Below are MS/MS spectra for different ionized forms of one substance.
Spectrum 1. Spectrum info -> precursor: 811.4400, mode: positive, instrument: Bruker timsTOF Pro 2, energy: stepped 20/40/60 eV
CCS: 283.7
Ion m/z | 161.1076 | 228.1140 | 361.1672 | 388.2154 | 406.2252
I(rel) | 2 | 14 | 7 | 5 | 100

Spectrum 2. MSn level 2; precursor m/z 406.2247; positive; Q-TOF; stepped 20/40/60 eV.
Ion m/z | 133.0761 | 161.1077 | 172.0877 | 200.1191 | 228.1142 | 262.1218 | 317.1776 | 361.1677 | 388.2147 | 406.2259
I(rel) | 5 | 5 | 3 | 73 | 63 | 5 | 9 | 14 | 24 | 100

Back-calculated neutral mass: 405.2164 from 811.4400 as [2M+H]+; 405.2174 from 406.2247 as [M+H]+.
1. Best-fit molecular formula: C23H27N5O2
2. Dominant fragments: from the [M+H]+ precursor, 388.2147 C23H26N5O+, 361.1677 C21H21N4O2+, 317.1776 C20H21N4+, 228.1142 C13H14N3O+, 200.1191 C12H14N3+
3. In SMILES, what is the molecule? CCNC(=O)c1ccc(C)c(NC(=O)c2cc(C)nc3c2nc2n3CCCCC2)c1
